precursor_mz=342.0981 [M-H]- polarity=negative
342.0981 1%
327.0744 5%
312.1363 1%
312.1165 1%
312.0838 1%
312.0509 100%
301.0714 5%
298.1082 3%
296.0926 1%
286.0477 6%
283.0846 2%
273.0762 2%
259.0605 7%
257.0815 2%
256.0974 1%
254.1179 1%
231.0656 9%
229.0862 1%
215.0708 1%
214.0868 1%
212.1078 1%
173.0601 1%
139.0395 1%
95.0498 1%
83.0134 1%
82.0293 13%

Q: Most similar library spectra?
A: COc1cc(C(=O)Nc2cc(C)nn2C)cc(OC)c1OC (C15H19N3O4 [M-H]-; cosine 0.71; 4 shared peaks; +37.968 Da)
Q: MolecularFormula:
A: C18H17NO6
Q: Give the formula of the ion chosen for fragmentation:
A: C18H16NO6-
Q: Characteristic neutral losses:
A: CH3 (a methyl radical) to 327.0744
Q: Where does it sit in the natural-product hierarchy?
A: Polyketides; Aromatic polyketides; Usnic acid and derivatives
Q: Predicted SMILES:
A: CC(=O)c1c(O)c(C)c(O)c2c1OC1=CC(=O)C(=C(C)N)C(=O)C12C
Q: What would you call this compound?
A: Usenamine A
Q: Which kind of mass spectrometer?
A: Orbitrap ID-X
Q: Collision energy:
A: NCE 45
